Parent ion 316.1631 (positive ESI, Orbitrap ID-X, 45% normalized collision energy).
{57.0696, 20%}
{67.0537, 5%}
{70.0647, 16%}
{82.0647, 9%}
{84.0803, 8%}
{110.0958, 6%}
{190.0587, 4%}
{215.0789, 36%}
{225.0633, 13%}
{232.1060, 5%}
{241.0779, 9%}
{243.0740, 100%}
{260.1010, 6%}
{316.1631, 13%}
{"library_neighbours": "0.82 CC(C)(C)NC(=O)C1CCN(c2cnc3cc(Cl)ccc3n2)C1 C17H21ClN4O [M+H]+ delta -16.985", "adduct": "[M+H]+", "formula": "C15H20F3N3O", "diagnostic_ions": "70.0647 = pyrrolinium (proline/pyrrolidine immonium), 57.0696 = butyl cation", "groups": "amide, pyridine, pyrrolidine, trifluoromethyl", "smiles": "CC(C)(C)NC(=O)C1CCN(c2cccc(C(F)(F)F)n2)C1"}
